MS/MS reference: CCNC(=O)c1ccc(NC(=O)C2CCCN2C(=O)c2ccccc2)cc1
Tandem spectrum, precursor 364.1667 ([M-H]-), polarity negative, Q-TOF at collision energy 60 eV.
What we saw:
- high (above 30% of base peak): 92.051 [C6H6N-]
- mid (5-30%): 163.088 [C9H11N2O-],118.030 [C7H4NO-]
- low (below 5%): 189.067 [C10H9N2O2-],144.045 [C9H6NO-],119.051 [C8H7O-],77.041 [C6H5-]
Ion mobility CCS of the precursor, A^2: 198.5
